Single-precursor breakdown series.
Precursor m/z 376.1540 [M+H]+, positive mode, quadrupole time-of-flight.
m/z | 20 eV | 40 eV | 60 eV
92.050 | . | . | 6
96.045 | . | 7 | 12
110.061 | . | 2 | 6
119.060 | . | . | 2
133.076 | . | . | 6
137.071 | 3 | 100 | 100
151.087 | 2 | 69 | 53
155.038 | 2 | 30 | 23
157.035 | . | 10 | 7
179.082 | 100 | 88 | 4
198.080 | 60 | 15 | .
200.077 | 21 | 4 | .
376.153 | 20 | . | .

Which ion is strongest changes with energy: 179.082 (C9H11N2O2+) at the low end, 137.071 (C7H9N2O+) at the high end.
Question: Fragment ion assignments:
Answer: 198.080 C9H13ClN3+, 179.082 C9H11N2O2+, 155.038 C7H8ClN2+, 151.087 C8H11N2O+, 137.071 C7H9N2O+, 96.045 C5H6NO+
Question: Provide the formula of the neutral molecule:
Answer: C18H22ClN5O2
Question: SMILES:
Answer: Cc1nc(C)c(CCC(=O)N2CCN(c3ncccc3Cl)CC2)c(=O)[nH]1
